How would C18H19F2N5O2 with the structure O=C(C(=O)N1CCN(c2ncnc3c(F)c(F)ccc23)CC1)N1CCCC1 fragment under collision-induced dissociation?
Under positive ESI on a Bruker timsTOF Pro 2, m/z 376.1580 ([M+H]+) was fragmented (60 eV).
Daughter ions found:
BEGIN PEAKS
(70.029,5) C3H4NO+
(70.066,7) C4H8N+
(98.060,100) C5H8NO+
(127.036,4)
(164.032,13)
(165.027,17) C8H3F2N2+
(167.043,9) C8H5F2N2+
(167.118,3) C9H15N2O+
(181.058,86)
(194.054,5) C9H6F2N3+
(195.113,11) C10H15N2O2+
(206.053,7) C10H6F2N3+
(208.069,32) C10H8F2N3+
(224.063,5)
(234.084,11) C12H10F2N3+
(235.079,5) C11H9F2N4+
END PEAKS
Ion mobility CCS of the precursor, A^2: 179.8
